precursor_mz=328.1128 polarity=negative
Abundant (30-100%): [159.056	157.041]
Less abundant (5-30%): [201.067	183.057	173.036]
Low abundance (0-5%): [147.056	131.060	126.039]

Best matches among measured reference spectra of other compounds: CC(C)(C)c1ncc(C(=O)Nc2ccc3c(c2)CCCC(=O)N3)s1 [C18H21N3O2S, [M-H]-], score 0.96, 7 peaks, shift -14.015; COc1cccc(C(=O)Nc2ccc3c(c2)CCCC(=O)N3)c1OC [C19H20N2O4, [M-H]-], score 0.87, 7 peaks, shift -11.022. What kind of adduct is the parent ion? [M-H]-. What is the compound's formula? C17H19N3O2S. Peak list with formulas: 201.067 C11H9N2O2-; 183.057 C11H7N2O-; 173.036 C9H5N2O2-; 159.056 C9H7N2O-; 157.041 C9H5N2O-; 147.056 C8H7N2O-. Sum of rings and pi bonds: 10. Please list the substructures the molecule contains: amide; lactam; benzene ring; thiazole. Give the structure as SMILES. CC(C)c1ncc(C(=O)Nc2ccc3c(c2)CCCC(=O)N3)s1. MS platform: Bruker timsTOF Pro 2. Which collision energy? 60 eV. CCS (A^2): 188.7.
